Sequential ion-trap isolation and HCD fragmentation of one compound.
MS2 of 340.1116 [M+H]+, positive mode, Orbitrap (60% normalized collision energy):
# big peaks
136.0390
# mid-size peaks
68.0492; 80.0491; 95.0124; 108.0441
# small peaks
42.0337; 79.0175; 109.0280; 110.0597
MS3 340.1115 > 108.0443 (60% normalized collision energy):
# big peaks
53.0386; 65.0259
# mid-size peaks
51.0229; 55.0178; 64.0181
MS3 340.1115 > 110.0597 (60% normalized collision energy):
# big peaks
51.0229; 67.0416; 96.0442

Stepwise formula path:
C18H18N3O2S+ -(C12H12N2OS)-> C6H6NO+
C18H18N3O2S+ -(C12H10N2OS)-> C6H8NO+
Question: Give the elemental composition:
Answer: C18H17N3O2S
Question: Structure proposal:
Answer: O=c1ccc(C(=O)Nc2nc(-c3ccc(C)cc3)c(C)s2)cn1C
